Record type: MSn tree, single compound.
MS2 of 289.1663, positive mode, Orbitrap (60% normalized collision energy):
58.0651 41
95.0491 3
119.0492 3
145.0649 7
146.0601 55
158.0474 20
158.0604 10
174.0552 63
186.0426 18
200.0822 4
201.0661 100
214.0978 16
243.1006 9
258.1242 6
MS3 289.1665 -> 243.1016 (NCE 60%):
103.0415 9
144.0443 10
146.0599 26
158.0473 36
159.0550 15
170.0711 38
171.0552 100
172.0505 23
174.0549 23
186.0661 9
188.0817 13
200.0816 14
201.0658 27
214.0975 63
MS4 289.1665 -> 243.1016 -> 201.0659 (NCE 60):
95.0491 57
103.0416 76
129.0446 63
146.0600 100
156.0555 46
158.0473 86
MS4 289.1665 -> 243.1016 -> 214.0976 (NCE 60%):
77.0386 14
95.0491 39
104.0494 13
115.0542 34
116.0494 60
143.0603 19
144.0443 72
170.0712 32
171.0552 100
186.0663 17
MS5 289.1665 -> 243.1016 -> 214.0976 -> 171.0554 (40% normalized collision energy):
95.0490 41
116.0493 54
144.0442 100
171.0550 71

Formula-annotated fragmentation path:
C15H21N4O2+ -(C2H8N)-> C13H13N3O2+ -(C2H4N)-> C11H9N2O2+
C15H21N4O2+ -(C2H8N)-> C13H13N3O2+ -(CHO)-> C12H12N3O+ -(C2H5N)-> C10H7N2O+
{"adduct": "[M+H]+", "formula": "C15H20N4O2", "smiles": "CNCCN(C)C(=O)c1cn[nH]c1-c1ccc(OC)cc1"}
